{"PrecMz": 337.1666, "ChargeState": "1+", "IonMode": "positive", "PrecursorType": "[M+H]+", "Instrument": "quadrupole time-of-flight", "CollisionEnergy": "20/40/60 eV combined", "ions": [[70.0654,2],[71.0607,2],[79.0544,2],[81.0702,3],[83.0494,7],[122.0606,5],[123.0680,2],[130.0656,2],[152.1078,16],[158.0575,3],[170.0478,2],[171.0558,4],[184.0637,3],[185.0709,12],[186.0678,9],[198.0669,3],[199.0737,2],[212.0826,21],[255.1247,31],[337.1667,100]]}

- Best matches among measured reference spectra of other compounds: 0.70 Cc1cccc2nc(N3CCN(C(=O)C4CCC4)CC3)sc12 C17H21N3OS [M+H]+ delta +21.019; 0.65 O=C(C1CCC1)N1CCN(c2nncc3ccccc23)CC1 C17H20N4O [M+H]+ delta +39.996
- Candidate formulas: C19H20N4O2 (+2.1 ppm), C14H26FN2O4P (-6.2 ppm), C24H20N2 (-9.9 ppm); 44 CHNOPSFCl formulas within 10 ppm
- Write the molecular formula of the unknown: C19H20N4O2
- Degrees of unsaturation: 12
- Which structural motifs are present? amide, benzene ring, piperazine, furan, pyrimidine
- Proposed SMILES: CC1CC1C(=O)N1CCN(c2ncnc3c2oc2ccccc23)CC1
